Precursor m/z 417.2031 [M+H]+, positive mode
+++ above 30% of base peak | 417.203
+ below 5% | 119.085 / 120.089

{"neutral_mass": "416.1961", "candidate_formulas": "C23H24N6O2 (-0.6 ppm), C15H26ClFN10O (-1.3 ppm), C20H25FN6O3 (-3.3 ppm), C22H28F4O3 (-3.9 ppm); 64 CHNOPSFCl formulas within 5 ppm", "formula": "C23H24N6O2", "smiles": "CN1c2ccccc2C(=O)Nc2cnc(Nc3ccc(N4CCC(O)CC4)cc3)nc21", "name": "XMD16-5", "instrument": "Orbitrap ID-X", "collision_energy": "NCE 20%"}
